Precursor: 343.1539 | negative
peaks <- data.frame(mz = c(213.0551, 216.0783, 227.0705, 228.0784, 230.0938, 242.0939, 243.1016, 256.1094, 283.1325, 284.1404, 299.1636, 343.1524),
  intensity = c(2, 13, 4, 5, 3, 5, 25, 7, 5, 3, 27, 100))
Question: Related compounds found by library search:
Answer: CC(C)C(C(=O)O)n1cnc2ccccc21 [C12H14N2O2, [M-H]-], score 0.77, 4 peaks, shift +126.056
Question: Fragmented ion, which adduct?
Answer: [M-H]-
Question: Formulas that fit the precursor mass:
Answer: C12H28N2O7S (-1.6 ppm), C13H29O8P (+3.4 ppm), C20H24O5 (-3.5 ppm), C16H20N6O3 (+4.3 ppm); 28 CHNOPSFCl formulas within 5 ppm
Question: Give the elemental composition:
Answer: C20H24O5
Question: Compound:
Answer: Galdosol
Question: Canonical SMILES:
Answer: CC(C)c1cc2c(c(O)c1O)C13CCCC(C)(C)C1C(OC3=O)C2=O
Question: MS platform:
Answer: Orbitrap ID-X
Question: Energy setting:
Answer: merged NCE 20/60
